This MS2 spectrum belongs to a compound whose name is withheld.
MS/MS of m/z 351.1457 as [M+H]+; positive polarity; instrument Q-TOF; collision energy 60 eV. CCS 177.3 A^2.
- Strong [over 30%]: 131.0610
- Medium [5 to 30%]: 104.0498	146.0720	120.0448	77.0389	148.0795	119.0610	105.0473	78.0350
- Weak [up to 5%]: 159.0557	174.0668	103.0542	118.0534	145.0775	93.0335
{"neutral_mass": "350.1379", "precursor_ion": "C19H19N4O3+", "fragments": "146.0720 C8H8N3+, 131.0610 C8H7N2+, 104.0498 C7H6N+", "diagnostic_ions": "77.0389 = phenyl", "formula": "C19H18N4O3", "rdbe": "13", "groups": "amide; lactam; benzene ring; pyridine; imidazole", "smiles": "CC1Oc2ccccc2N(CC(=O)NCc2ccn3ccnc3c2)C1=O"}
